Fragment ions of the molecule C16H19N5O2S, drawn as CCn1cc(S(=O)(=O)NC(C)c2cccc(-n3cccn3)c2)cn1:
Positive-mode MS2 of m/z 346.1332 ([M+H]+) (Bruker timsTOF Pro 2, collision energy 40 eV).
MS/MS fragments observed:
mz: [171.092, 159.023, 156.069, 154.066, 144.081, 143.073, 130.066, 127.055, 117.070, 103.055, 97.076]
int: [100, 7, 11, 3, 14, 3, 8, 2, 3, 4, 2]
